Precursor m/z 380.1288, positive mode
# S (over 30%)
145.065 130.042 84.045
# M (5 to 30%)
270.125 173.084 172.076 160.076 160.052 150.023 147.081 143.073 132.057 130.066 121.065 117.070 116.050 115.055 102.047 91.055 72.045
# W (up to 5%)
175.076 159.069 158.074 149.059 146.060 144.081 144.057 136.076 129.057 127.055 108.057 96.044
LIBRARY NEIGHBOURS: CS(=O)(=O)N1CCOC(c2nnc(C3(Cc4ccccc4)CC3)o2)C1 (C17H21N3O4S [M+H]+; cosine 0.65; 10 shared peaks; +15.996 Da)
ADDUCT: [M+H]+
CANDIDATE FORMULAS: C12H24F2NO8P (+2.0 ppm), C11H20F3N3O8 (+3.4 ppm), C17H21N3O5S (+3.5 ppm), C14H25ClF3NO3S (+5.1 ppm), C12H26ClNO10 (-7.9 ppm); 120 CHNOPSFCl formulas within 10 ppm
FORMULA: C17H21N3O5S
FRAGMENTS: 160.052 C8H6N3O+, 147.081 C10H11O+, 145.065 C10H9O+, 115.055 C9H7+, 102.047 C8H6+, 91.055 C7H7+, 84.045 C4H6NO+, 72.045 C3H6NO+
DIAGNOSTIC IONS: 91.055 = benzyl/tropylium
SMILES: COc1cccc(C2CC2c2nnc(C3CN(S(C)(=O)=O)CCO3)o2)c1
NAME: 4-methanesulfonyl-2-{5-[2-(3-methoxyphenyl)cyclopropyl]-1,3,4-oxadiazol-2-yl}morpholine
INSTRUMENT: Bruker timsTOF Pro 2
COLLISION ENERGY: 60 eV
CCS: 192.9
